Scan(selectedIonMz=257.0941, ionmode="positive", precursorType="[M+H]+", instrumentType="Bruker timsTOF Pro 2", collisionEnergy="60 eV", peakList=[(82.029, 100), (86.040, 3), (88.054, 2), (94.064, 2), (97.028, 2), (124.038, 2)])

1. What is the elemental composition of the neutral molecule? C11H13FN2O4
2. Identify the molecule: 1-(3,5-dimethyl-1,2-oxazole-4-carbonyl)-3-fluoropyrrolidine-3-carboxylic acid
3. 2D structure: Cc1noc(C)c1C(=O)N1CCC(F)(C(=O)O)C1
